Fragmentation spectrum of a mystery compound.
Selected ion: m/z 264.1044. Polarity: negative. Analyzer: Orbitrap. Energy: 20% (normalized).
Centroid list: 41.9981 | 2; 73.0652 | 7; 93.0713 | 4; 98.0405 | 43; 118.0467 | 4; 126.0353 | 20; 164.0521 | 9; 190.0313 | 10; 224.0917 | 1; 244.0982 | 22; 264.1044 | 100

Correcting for [M-H]-, the parent compound comes out at 264.1044 + 1.0073 = 265.1117 Da.
Candidates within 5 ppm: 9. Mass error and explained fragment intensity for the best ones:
C14H16FNO3 +1.0 ppm, 80%
C7H16FN7OS -1.6 ppm, 88%
C11H17F2NO4 -3.3 ppm, 99%
C9H17ClFN5O +4.2 ppm, 77%
C8H17FN5O2P +4.9 ppm, 77%
C11H17F2NO4 explains m/z 118.0467 as C5H6F2N-, a fragment for which C7H16FN7OS has no subformula.
Fragment-based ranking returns C11H17F2NO4; error = -3.3 ppm, RDBE = 3.
Taking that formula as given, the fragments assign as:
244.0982 C11H15FNO4-, loss of hydrogen fluoride (FH)
118.0467 C5H6F2N-, loss of C6H10O4
98.0405 C5H5FN-, loss of C6H11FO4
73.0652 C4H9O-, loss of C7H7F2NO3
Bond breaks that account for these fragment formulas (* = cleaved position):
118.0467 *N1CC(F)(F)CC1(*)C
73.0652 *OC(C)(C)C
Everything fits C1(C)(C(=O)O)CC(F)(F)CN1C(=O)OC(C)(C)C, a C11H17F2NO4 molecule.
